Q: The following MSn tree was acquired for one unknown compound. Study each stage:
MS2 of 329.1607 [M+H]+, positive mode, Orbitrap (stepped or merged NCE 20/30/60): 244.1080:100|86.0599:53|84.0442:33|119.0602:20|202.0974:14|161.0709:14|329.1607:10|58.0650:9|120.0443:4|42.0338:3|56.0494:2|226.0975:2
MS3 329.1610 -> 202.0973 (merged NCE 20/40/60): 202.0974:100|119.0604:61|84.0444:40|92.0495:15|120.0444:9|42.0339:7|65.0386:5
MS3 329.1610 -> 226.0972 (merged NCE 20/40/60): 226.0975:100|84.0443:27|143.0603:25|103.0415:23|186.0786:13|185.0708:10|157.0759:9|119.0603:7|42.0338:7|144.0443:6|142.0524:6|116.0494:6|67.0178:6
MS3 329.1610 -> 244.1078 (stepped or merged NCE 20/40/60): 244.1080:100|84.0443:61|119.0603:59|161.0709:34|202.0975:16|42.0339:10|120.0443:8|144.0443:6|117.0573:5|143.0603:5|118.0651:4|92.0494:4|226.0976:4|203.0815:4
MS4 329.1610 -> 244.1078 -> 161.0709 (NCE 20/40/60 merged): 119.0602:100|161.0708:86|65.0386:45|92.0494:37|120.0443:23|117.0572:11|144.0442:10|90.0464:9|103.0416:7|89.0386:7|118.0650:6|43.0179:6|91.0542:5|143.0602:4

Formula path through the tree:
C17H21N4O3+ -(C6H9NO2)-> C11H12N3O+
C17H21N4O3+ -(C4H9NO2)-> C13H12N3O+
C17H21N4O3+ -(C4H7NO)-> C13H14N3O2+ -(C4H5NO)-> C9H9N2O+
Formula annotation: C17H20N4O3
Resolved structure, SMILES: Cc1cc(=O)nc(-c2ccc(NC(=O)CC3COCCN3)cc2)[nH]1
